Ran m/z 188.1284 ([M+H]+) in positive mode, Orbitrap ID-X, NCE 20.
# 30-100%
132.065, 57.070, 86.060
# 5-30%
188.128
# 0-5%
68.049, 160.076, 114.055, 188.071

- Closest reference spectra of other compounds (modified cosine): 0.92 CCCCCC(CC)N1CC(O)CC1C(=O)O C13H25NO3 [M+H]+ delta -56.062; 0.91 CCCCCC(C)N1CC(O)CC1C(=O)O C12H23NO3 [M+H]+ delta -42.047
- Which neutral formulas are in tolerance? C9H17NO3 (+1.5 ppm)
- Which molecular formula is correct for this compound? C9H17NO3
- Key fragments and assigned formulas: 132.065 C5H10NO3+, 86.060 C4H8NO+, 68.049 C4H6N+, 57.070 C4H9+
- Compound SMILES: CC(C)(C)OC1CNC(C(=O)O)C1
- Putative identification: H-Hyp(tBu)-OH
